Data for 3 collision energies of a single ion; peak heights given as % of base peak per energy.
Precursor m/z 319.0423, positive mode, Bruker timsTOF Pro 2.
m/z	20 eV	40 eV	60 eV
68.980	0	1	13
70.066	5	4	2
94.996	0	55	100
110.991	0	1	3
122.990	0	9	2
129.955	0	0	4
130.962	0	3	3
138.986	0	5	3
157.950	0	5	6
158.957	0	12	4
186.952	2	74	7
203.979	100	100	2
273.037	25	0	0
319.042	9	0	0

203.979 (C6H6NO3S2+) is most intense at low collision energy but is overtaken by 94.996 (C5H3S+) at high collision energy.
State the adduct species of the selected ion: [M+H]+
Top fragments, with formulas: 273.037 C10H13N2O3S2+, 203.979 C6H6NO3S2+, 186.952 C6H3O3S2+, 158.957 C5H3O2S2+, 94.996 C5H3S+
Give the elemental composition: C11H14N2O5S2
Report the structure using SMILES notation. C(=O)(O)C1CCCN1C(=O)c1cc(S(N)(=O)=O)c(C)s1
